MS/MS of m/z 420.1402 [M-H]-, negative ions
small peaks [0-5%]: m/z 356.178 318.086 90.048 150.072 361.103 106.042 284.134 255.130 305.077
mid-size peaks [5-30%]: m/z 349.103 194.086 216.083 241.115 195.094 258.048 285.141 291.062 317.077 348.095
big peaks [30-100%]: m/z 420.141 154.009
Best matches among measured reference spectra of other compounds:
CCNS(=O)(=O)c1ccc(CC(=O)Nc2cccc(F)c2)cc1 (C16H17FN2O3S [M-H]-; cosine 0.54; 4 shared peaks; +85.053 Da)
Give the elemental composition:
C20H24FN3O4S
MS2 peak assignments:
349.103 C17H18FN2O3S-; 317.077 C16H14FN2O2S-; 291.062 C14H12FN2O2S-; 195.094 C10H12FN2O-
Structure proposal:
CC(=O)NCCc1ccc(S(=O)(=O)Nc2cc(F)cc(N3CCOCC3)c2)cc1
Instrument:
Bruker timsTOF Pro 2
CE:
40 eV
CCS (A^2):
197.5
